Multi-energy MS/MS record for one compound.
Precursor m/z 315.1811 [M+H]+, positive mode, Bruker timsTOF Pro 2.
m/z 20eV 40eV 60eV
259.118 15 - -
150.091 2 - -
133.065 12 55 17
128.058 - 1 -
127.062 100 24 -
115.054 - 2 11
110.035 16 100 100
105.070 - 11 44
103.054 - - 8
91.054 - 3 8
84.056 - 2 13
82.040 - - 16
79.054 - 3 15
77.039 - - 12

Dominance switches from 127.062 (C4H7N4O+) to 110.035 (C4H4N3O+) across the collision energy range.
1. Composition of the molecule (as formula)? C17H22N4O2
2. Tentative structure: CC(C)(C)n1nccc1NC(=O)NC1c2ccccc2CC1O
